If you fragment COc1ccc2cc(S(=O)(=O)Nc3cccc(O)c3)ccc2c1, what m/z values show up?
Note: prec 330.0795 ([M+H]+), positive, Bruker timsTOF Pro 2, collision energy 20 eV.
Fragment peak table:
BEGIN PEAKS
68.0142 (4)
108.0456 (29)
109.0546 (11)
124.0395 (30)
157.0569 (11)
157.0641 (46)
158.0743 (38)
172.0063 (100)
173.0593 (20)
221.0268 (40)
266.1147 (2)
END PEAKS
